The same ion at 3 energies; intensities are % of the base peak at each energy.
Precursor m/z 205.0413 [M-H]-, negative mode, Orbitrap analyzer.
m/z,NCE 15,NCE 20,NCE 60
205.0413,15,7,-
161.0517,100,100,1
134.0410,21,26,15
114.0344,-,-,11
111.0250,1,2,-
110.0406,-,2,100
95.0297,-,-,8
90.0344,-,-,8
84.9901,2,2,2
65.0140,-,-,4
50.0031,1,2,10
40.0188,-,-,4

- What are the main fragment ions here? 161.0517 C9H6FN2-
- Empirical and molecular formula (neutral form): C10H7FN2O2
- Elucidated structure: C(=O)(O)c1cnn(-c2ccc(F)cc2)c1
